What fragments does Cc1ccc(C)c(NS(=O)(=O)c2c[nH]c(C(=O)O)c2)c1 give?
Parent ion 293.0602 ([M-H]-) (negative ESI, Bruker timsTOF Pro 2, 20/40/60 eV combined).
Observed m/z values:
66.034: 3
81.021: 15
109.016: 7
119.074: 3
120.081: 8
128.989: 46
145.077: 11
172.979: 6
183.036: 13
185.108: 14
249.071: 100
293.060: 40
CCS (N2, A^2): 237.6
